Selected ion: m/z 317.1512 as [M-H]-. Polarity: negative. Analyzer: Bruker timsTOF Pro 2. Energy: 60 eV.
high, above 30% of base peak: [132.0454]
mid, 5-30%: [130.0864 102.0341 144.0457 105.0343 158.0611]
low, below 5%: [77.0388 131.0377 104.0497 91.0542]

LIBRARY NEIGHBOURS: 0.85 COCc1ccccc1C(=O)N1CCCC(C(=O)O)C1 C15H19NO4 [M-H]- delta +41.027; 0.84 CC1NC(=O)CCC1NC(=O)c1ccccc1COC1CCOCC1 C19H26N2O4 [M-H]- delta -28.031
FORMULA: C17H22N2O4
FRAGMENTS: 158.0611 C10H8NO-, 144.0457 C9H6NO-, 132.0454 C8H6NO-, 130.0864 C6H12NO2-, 105.0343 C7H5O-, 102.0341 C7H4N-, 77.0388 C6H5-
RDBE: 8
SMILES: CC(C)CC(NC(=O)C(C)N1Cc2ccccc2C1=O)C(=O)O
